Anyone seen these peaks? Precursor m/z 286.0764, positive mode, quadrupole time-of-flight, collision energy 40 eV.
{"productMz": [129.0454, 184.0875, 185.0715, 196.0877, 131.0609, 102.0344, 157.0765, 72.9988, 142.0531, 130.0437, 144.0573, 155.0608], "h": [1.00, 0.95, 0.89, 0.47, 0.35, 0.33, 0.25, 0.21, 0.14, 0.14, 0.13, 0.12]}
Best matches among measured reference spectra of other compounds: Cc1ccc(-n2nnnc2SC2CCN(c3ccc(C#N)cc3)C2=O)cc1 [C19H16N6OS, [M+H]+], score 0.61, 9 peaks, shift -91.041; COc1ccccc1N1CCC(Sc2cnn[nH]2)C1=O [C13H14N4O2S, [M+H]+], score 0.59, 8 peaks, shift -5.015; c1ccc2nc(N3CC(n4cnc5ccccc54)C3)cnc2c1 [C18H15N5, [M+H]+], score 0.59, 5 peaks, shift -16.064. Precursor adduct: [M+H]+. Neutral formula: C13H11N5OS. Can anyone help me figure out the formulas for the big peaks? 185.0715 C11H9N2O+; 157.0765 C10H9N2+; 155.0608 C10H7N2+; 142.0531 C9H6N2+; 131.0609 C8H7N2+; 130.0437 C4H8N3S+; 129.0454 C8H5N2+; 102.0344 C7H4N+. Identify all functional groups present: lactam, nitrile, thioether, benzene ring. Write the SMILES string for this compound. N#Cc1ccc(N2CCC(Sc3cnn[nH]3)C2=O)cc1.
